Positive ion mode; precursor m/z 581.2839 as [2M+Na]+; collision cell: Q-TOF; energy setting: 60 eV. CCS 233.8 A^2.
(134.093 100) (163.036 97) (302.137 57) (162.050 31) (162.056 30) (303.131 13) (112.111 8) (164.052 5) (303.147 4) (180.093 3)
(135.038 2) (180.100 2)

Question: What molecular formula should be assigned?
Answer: C15H21NO4
Question: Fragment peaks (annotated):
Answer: 302.137 C15H21NNaO4+, 162.056 C9H8NO2+, 134.093 C7H13NNa+
Question: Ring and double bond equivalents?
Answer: 6
Question: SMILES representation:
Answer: O=C(CCc1ccco1)NC1(C(=O)O)CCCCCC1
